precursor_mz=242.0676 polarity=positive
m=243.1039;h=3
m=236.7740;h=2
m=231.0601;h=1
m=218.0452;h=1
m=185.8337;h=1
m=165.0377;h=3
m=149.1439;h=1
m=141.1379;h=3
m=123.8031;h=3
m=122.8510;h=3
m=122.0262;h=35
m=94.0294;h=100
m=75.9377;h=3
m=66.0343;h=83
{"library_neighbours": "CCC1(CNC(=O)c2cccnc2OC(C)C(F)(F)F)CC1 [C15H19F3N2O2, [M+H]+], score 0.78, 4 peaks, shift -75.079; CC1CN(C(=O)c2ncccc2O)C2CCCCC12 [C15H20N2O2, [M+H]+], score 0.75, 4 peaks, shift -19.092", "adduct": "[M+H]+", "formula": "C11H7N5O2", "precursor_ion": "C11H8N5O2+", "fragments": "94.0294 C5H4NO+; 66.0343 C4H4N+", "smiles": "Oc1ncccc1-c1nc(-c2cnccn2)no1", "instrument": "Bruker timsTOF Pro 2", "collision_energy": "60 eV", "ccs": "147.4"}
